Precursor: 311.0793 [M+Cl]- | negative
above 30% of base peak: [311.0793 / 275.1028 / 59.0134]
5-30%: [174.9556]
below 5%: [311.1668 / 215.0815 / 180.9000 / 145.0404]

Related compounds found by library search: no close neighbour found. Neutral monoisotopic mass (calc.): 276.1110. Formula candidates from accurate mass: C15H17FN2S (+0.9 ppm), C10H20F3O3P (-1.1 ppm), C12H18F2N2OS (-3.2 ppm), C14H16N2O4 (-4.0 ppm), C12H15F3N2O2 (+4.8 ppm); 11 CHNOPSFCl formulas within 5 ppm. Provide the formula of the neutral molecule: C14H16N2O4. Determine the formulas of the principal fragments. 275.1028 C14H15N2O4-, 145.0404 C8H5N2O-, 59.0134 C2H3O2-. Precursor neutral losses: ClH (hydrogen chloride) to 275.1028. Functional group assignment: amide, alcohol, nitrile, benzene ring. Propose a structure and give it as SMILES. CC(=O)N(O)C1c2cc(C#N)ccc2OC(C)(C)C1O. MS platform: Orbitrap ID-X. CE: 15% (normalized).
